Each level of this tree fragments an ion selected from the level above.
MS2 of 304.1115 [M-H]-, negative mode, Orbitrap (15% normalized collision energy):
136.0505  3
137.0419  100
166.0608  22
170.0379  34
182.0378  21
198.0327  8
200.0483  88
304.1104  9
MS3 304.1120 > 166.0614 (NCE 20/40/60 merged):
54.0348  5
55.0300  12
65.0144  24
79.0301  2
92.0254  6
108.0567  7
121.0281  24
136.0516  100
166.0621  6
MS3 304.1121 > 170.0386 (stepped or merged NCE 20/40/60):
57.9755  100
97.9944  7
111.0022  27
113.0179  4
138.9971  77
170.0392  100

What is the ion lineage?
C15H18N3O2S- -(C8H10S)-> C7H8N3O2-
C15H18N3O2S- -(C9H10O)-> C6H8N3OS-
formula	C15H19N3O2S
smiles	C(=O)(Cn1c(CO)cnc1SCc1ccccc1C)NC
